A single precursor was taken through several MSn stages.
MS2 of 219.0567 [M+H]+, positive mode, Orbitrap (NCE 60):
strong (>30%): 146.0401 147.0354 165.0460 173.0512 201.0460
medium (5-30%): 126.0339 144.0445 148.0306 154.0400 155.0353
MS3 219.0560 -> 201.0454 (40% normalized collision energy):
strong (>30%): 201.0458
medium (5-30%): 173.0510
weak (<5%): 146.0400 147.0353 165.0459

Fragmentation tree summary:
C11H8FN2O2+ -(H2O)-> C11H6FN2O+
Question: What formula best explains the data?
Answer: C11H7FN2O2
Question: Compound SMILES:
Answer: O=C(O)c1c(F)cccc1-c1ncccn1
Question: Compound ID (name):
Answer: 2-fluoro-6-(pyrimidin-2-yl)benzoic acid
